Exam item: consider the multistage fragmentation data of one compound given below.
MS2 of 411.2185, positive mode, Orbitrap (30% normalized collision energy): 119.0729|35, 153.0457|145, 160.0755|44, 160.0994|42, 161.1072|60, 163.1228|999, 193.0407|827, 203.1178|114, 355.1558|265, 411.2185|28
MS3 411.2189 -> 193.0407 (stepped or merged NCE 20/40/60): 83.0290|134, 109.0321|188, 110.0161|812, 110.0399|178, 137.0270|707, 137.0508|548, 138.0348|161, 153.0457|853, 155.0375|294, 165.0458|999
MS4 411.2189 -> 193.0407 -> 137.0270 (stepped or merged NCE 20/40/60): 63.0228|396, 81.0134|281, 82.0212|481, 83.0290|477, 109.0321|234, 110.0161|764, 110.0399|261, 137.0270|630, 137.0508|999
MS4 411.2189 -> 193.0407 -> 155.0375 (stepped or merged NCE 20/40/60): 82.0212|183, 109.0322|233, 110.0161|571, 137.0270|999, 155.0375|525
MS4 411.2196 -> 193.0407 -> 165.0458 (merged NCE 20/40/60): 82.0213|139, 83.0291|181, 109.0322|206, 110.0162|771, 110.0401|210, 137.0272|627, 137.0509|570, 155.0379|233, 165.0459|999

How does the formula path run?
C23H28FN4O2+ -(C14H22N2)-> C9H6FN2O2+ -(C2N)-> C7H6FNO2+
C23H28FN4O2+ -(C14H22N2)-> C9H6FN2O2+ -(CO)-> C8H6FN2O+
adduct	[M+H]+
formula	C23H27FN4O2
name	2-TERT-BUTYL-6-FLUORO-1-[2-OXO-2-(4-PHENYLPIPERAZIN-1-YL)ETHYL]-2,3-DIHYDRO-1H-INDAZOL-3-ONE
smiles	N1(C(=O)Cn2c3cc(F)ccc3c(=O)n2C(C)(C)C)CCN(c2ccccc2)CC1
